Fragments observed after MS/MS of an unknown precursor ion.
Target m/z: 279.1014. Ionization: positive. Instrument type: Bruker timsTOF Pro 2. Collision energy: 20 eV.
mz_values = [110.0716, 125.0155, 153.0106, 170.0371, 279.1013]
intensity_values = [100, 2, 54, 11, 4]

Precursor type [M+H]+; M(neutral) = 279.1014 - 1.0073 = 278.0941 Da.
Mass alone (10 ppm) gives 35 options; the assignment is C13H15ClN4O, error +2.5 ppm, RDBE 8.
Annotated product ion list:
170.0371 C8H9ClNO+, loss of C5H7N3
153.0106 C8H6ClO+, loss of C5H10N4
110.0716 C5H8N3+, loss of C8H8ClNO
The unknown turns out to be 5-chloro-2-methyl-N-[2-(4H-1,2,4-triazol-3-yl)propan-2-yl]benzamide; its formula is C13H15ClN4O and its SMILES is CC(C)(NC(=O)c1cc(Cl)ccc1C)c1nnc[nH]1.
